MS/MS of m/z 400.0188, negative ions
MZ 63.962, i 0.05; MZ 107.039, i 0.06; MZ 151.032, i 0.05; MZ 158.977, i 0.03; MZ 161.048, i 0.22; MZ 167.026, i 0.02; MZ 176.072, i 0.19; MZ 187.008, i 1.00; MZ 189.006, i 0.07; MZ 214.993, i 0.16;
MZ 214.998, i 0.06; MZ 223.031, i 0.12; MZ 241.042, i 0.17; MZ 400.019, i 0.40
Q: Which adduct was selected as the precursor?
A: [M-H]-
Q: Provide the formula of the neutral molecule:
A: C17H17Cl2NO4S
Q: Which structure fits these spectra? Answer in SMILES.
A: COc1ccccc1NC(=O)C(C)S(=O)(=O)Cc1ccc(Cl)cc1Cl
Q: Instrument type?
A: Bruker timsTOF Pro 2
Q: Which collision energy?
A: stepped 20/40/60 eV
Q: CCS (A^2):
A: 186.0
